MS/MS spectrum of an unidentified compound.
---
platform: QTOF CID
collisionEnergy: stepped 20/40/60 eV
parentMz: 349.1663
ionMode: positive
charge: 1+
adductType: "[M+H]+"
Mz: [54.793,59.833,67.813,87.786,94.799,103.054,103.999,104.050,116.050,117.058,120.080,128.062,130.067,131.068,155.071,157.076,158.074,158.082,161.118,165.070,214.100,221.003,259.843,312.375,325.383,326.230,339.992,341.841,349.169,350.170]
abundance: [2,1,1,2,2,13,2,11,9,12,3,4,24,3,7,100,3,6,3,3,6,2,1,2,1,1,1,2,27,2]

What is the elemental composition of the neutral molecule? C20H20N4O2. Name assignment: N-methyl-4-[(1-phenyl-1H-pyrazol-3-yl)methyl]-3,4-dihydro-2H-1,4-benzoxazine-2-carboxamide. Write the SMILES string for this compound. CNC(=O)C1CN(Cc2ccn(-c3ccccc3)n2)c2ccccc2O1.
